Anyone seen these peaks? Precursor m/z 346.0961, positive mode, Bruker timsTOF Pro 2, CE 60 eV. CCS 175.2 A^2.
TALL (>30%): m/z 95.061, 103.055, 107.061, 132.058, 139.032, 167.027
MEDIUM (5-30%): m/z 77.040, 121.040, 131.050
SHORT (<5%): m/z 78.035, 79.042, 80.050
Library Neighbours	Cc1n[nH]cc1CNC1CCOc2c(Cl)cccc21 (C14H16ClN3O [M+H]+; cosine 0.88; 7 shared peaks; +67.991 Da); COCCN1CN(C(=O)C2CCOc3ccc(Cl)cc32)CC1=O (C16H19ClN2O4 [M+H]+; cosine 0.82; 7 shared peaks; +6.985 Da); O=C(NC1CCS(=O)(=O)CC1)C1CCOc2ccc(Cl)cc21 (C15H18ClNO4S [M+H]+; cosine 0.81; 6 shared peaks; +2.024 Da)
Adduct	[M+H]+
Neutral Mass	345.0880
Formula	C17H16ClN3O3
Fragments	139.032 C8H8Cl+; 103.055 C8H7+; 95.061 C5H7N2+
Rdbe	11
Smiles	O=C(CNC(=O)C1CCOc2ccc(Cl)cc21)Nc1cccnc1
